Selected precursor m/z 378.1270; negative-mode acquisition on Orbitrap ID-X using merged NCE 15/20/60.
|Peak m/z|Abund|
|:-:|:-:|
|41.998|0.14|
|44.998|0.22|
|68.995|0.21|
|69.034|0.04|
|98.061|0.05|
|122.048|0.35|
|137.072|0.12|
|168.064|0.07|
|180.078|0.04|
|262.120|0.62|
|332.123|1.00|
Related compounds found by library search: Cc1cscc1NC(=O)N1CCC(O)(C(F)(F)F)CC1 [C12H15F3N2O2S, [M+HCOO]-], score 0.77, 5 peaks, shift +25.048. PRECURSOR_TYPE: [M+HCOO]-. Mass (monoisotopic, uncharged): 333.1300. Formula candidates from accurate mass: C11H23Cl2F2N5 (-3.2 ppm), C12H17F6N3O (+3.6 ppm), C14H18F3N3O3 (-3.7 ppm), C10H14F3N9O (+4.4 ppm), C10H24ClN3O7 (-4.4 ppm); 29 CHNOPSFCl formulas within 5 ppm. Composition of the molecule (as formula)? C14H18F3N3O3. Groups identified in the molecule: alcohol; methoxy; urea; pyridine; piperidine; trifluoromethyl. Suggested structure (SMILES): COc1ncc(C)cc1NC(=O)N1CCC(O)(C(F)(F)F)CC1.
